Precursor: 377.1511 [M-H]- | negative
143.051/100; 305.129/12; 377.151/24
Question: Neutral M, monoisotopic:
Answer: 378.1580
Question: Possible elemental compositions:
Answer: C22H22N2O4 (+1.1 ppm), C16H24F2N2O6 (-4.9 ppm), C12H23ClF4N6O (+6.8 ppm), C17H28F2N2OS2 (-7.2 ppm), C14H29F2O7P (-9.3 ppm); 103 CHNOPSFCl formulas within 10 ppm
Question: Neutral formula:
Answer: C22H22N2O4
Question: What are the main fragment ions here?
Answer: 305.129 C19H17N2O2-; 143.051 C10H7O-
Question: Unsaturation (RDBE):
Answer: 13
Question: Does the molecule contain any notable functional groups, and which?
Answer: amide; methoxy; carbamate; benzene ring
Question: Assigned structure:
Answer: COC(=O)NCc1ccc(NC(=O)C(C)Oc2cccc3ccccc23)cc1
Question: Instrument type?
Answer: Bruker timsTOF Pro 2
Question: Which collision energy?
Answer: 20/40/60 eV combined
Question: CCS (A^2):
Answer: 206.1
